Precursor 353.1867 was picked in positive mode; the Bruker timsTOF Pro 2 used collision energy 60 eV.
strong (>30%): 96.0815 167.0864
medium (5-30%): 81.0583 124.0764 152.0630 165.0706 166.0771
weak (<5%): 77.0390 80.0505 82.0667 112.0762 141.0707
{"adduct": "[M+H]+", "candidate_formulas": "C21H24N2O3 (+2.1 ppm), C18H28ClF3O (+3.8 ppm), C18H28N2O3S (-7.5 ppm); 47 CHNOPSFCl formulas within 10 ppm", "formula": "C21H24N2O3", "fragments": "167.0864 C13H11+; 166.0771 C13H10+; 165.0706 C13H9+; 152.0630 C12H8+; 124.0764 C7H10NO+; 96.0815 C6H10N+; 82.0667 C5H8N+; 81.0583 C5H7N+", "rdbe": "11", "smiles": "NC(=O)CC1(O)CCCN(C(=O)Cc2ccc(-c3ccccc3)cc2)C1"}
